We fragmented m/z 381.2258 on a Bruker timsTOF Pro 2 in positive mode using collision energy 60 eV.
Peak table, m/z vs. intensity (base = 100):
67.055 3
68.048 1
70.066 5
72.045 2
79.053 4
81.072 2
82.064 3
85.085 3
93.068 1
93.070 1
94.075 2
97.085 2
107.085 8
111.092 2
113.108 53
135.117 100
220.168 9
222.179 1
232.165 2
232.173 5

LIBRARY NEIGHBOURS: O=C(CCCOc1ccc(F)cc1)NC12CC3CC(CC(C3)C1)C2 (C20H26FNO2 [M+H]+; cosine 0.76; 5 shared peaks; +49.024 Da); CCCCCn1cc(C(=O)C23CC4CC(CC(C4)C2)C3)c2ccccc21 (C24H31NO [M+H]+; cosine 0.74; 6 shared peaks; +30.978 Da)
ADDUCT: [M+Na]+
CANDIDATE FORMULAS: C20H30N4O2 (-0.8 ppm), C15H30F4N4O (+2.8 ppm), C19H34O6 (+2.9 ppm), C13H27FN10O (+3.5 ppm); 23 CHNOPSFCl formulas within 10 ppm
FORMULA: C20H30N4O2
PRECURSOR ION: C20H30N4NaO2+
GROUPS: amide, tertiary amine
SMILES: n1c(CN2CCCN(C(=O)C3C4CC5CC(C4)CC3C5)CC2)noc1C
